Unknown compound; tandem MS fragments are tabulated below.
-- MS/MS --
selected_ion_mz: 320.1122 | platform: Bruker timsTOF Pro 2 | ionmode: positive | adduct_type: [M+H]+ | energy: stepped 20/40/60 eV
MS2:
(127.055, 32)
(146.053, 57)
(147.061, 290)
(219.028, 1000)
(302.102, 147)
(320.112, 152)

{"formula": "C17H18FNO2S", "smiles": "Cc1sc(C(=O)N2CCC(C)(O)C2)cc1-c1ccc(F)cc1", "name": "1-[4-(4-fluorophenyl)-5-methylthiophene-2-carbonyl]-3-methylpyrrolidin-3-ol"}
